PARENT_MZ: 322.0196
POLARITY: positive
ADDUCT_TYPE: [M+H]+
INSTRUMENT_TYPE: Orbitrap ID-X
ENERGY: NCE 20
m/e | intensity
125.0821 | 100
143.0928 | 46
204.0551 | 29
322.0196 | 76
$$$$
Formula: C9H12ClN5O2S2
Precursor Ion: C9H13ClN5O2S2+
Fragments: 204.0551 C5H10N5O2S+, 125.0821 C5H9N4+
Smiles: c1(CNS(=O)(=O)c2sccc2Cl)nc(N(C)C)n[nH]1
